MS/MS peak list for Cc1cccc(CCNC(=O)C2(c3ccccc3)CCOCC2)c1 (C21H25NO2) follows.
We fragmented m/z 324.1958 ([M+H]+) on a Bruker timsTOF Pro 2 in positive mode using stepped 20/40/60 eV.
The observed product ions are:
m/e	Abundance
161.0969	100.0
91.0544	65.2
324.1965	40.3
131.0862	39.7
105.0703	24.6
117.0703	23.6
103.0546	22.6
143.0863	21.4
CCS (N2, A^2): 171.4
